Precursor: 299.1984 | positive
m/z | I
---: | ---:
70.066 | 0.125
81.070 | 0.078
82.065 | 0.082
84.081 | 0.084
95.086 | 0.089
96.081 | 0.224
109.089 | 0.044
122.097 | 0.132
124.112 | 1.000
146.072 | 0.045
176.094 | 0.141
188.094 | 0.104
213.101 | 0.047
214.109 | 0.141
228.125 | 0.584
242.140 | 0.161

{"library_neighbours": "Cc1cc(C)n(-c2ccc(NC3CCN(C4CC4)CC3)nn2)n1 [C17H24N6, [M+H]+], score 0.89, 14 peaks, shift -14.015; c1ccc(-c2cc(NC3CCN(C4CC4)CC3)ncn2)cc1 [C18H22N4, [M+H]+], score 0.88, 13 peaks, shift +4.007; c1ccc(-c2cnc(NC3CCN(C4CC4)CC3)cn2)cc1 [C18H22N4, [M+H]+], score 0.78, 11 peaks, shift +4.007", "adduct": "[M+H]+", "neutral_mass": "298.1906", "formula": "C16H22N6", "fragments": "242.140 C13H16N5+; 228.125 C12H14N5+; 214.109 C11H12N5+; 124.112 C8H14N+; 96.081 C6H10N+", "smiles": "Cc1ccn(-c2ccc(NC3CCN(C4CC4)CC3)nn2)n1", "name": "N-(1-cyclopropylpiperidin-4-yl)-6-(3-methyl-1H-pyrazol-1-yl)pyridazin-3-amine", "instrument": "Bruker timsTOF Pro 2", "collision_energy": "40 eV", "ccs": "172.6"}
